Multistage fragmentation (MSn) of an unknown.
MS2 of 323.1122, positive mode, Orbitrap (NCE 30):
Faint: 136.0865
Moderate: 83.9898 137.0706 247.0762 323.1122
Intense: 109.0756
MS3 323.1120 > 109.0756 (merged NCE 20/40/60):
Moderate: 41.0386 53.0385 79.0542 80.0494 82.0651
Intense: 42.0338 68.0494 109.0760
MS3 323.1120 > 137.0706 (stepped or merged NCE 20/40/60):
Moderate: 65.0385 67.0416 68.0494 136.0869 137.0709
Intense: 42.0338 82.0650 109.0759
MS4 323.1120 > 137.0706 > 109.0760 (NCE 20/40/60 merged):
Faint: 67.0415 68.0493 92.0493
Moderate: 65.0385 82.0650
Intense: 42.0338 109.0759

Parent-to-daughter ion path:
C12H15F4N4O2+ -(C6H6F4N2O2)-> C6H9N2+
C12H15F4N4O2+ -(C5H6F4N2O)-> C7H9N2O+ -(CO)-> C6H9N2+
adduct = [M+H]+
formula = C12H14F4N4O2
smiles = Cc1cc(C)n(CC(=O)N2N=C(C(F)F)CC2(O)C(F)F)n1
